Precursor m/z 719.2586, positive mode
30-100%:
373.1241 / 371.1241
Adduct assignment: [2M+Na]+. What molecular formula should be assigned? C17H21ClN4O2. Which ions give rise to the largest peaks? 371.1241 C17H21ClN4NaO2+. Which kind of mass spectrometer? Bruker timsTOF Pro 2. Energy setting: 20 eV. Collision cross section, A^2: 259.8.
